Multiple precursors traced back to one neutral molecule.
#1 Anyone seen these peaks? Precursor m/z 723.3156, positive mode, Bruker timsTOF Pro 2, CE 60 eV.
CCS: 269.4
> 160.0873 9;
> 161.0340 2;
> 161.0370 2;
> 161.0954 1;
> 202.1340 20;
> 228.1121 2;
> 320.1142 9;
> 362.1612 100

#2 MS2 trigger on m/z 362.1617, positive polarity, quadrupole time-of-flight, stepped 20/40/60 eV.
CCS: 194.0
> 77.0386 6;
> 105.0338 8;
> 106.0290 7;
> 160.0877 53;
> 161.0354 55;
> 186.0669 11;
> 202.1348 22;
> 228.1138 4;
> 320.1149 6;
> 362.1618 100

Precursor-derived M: 361.1542 from 723.3156 as [2M+H]+; 361.1544 from 362.1617 as [M+H]+.
Based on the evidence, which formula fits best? C20H19N5O2. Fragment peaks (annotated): from the [2M+H]+ precursor, 362.1612 C20H20N5O2+; 320.1142 C17H14N5O2+; 202.1340 C12H16N3+; 160.0873 C9H10N3+. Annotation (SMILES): CCCn1ccnc1-c1cccc(NC(=O)c2cc(-c3ccco3)[nH]n2)c1.
